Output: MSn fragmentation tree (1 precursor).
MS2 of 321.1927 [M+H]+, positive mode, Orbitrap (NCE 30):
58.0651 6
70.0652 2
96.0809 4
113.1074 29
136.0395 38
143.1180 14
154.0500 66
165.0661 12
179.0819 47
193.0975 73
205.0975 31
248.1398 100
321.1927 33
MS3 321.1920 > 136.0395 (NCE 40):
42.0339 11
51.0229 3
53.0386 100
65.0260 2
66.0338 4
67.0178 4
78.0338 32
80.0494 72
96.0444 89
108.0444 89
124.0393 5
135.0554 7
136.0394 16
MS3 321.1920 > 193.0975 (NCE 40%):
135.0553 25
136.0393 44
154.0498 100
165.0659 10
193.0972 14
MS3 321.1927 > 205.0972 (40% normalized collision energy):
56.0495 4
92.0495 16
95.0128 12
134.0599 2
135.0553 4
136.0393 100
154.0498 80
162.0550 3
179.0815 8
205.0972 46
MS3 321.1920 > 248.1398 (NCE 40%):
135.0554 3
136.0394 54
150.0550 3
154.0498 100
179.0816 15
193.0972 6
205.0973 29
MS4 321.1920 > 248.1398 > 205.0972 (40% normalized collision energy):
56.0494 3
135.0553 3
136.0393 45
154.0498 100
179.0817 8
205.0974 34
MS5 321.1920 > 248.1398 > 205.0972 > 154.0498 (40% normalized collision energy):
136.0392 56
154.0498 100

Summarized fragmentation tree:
C16H25N4O3+ -(C9H19N3O)-> C7H6NO2+
C16H25N4O3+ -(C6H12N2O)-> C10H13N2O2+
C16H25N4O3+ -(C5H12N2O)-> C11H13N2O2+
C16H25N4O3+ -(C3H7NO)-> C13H18N3O2+ -(C2H5N)-> C11H13N2O2+
Q: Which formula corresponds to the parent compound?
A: C16H24N4O3
Q: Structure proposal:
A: CCNC(=O)CN1CCCN(C(=O)c2cccn(C)c2=O)CC1
